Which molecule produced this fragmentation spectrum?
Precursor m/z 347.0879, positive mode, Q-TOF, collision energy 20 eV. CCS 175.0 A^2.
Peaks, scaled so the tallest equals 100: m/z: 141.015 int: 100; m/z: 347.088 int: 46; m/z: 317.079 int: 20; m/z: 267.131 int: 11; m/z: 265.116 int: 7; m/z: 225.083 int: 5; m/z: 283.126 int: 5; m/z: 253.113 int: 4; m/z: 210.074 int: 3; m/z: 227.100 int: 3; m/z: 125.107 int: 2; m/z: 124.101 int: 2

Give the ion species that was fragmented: [M+H]+. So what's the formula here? C14H16F2N2O4S. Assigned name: 1-(2,6-difluorobenzoyl)-4-(oxetane-3-sulfonyl)piperazine. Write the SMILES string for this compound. O=C(c1c(F)cccc1F)N1CCN(S(=O)(=O)C2COC2)CC1.
